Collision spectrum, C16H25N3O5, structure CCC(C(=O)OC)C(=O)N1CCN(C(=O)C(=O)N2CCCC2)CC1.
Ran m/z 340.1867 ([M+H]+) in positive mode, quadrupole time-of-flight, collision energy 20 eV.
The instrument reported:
98.061 / 6 [C5H8NO+]
169.098 / 3 [C8H13N2O2+]
210.124 / 5 [C10H16N3O2+]
212.140 / 52 [C10H18N3O2+]
238.119 / 25 [C11H16N3O3+]
264.171 / 14 [C14H22N3O2+]
308.161 / 100 [C15H22N3O4+]
340.187 / 14 [C16H26N3O5+]
